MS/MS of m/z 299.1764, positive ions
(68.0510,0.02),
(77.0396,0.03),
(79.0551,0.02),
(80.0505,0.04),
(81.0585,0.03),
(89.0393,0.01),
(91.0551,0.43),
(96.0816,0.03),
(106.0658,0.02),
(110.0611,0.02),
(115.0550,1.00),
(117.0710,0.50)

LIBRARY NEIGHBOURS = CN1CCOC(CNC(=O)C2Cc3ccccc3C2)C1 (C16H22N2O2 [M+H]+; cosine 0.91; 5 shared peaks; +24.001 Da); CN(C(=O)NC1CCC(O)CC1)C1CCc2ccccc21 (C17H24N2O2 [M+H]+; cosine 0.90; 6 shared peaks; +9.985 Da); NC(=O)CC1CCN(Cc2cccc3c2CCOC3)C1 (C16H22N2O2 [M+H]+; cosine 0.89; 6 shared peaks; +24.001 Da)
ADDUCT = [M+H]+
CANDIDATE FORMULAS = C15H23FN2O3 (-0.5 ppm), C11H22N8S (+1.0 ppm), C18H22N2O2 (+3.3 ppm), C8H20F2N8O2 (+4.7 ppm); 23 CHNOPSFCl formulas within 10 ppm
FORMULA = C18H22N2O2
SMILES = C1c2ccccc2CC1NC(=O)C(C)Cc1c(C)noc1C
INSTRUMENT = Bruker timsTOF Pro 2
COLLISION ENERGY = 60 eV
